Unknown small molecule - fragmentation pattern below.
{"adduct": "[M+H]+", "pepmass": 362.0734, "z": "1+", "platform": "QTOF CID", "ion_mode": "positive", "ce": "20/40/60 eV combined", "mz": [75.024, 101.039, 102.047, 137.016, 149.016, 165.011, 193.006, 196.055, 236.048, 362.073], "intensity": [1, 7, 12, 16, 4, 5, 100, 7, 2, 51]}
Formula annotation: C17H16ClN3O2S. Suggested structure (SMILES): c1cnc(N2CCN(C(=O)c3oc4ccc(Cl)cc4c3C)CC2)s1.
